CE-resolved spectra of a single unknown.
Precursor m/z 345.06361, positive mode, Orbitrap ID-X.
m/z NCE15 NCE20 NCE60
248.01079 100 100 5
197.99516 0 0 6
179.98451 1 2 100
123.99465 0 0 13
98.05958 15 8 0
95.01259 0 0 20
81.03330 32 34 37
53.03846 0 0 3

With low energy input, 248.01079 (C12H7ClNO3+) is the prominent product ion; with high energy input, 179.98451 (C8H3ClNO2+) is.
{"adduct": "[M+H]+", "fragments": "248.01079 C12H7ClNO3+, 179.98451 C8H3ClNO2+, 123.99465 C6H3ClN+, 98.05958 C5H8NO+, 95.01259 C5H3O2+, 81.03330 C5H5O+", "formula": "C17H13ClN2O4", "smiles": "c1cc(NC(=O)c2ccco2)c(C(=O)NCc2ccco2)cc1Cl"}
